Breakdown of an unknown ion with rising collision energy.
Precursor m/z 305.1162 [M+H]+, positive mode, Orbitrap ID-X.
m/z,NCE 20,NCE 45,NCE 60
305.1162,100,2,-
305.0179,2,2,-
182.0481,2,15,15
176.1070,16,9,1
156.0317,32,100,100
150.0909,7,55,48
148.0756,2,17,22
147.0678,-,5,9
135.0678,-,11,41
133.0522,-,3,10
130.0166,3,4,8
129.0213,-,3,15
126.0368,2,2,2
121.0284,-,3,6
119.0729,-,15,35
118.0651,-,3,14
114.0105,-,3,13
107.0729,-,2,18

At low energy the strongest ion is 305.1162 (C15H18ClN4O+), but at high energy 156.0317 (C6H7ClN3+) outgrows it.
Write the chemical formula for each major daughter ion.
182.0481 C8H9ClN3+, 176.1070 C11H14NO+, 156.0317 C6H7ClN3+, 150.0909 C9H12NO+, 148.0756 C9H10NO+, 119.0729 C8H9N+, 118.0651 C8H8N+, 107.0729 C7H9N+
Based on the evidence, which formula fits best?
C15H17ClN4O
Propose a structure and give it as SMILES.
COc1cccc(N2CCN(c3ncc(Cl)cn3)CC2)c1
Which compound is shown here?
5-chloro-2-[4-(3-methoxyphenyl)piperazin-1-yl]pyrimidine
